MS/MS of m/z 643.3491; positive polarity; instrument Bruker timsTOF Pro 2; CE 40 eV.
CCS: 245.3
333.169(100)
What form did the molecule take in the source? [2M+Na]+
Give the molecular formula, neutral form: C18H22N4O
Fragmentation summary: 333.169 C18H22N4NaO+
